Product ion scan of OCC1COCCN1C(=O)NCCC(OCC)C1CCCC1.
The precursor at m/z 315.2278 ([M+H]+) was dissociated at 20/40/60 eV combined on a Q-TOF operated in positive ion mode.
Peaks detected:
strong (>30%): 118.0871 [C5H12NO2+] 269.1864 [C14H25N2O3+]
medium (5-30%): 70.0655 [C4H8N+] 100.0765 [C5H10NO+] 144.0666 [C6H10NO3+] 315.2281 [C16H31N2O4+]
weak (<5%): 109.1019 [C8H13+] 126.1286 [C8H16N+]
Collision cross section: 176.5
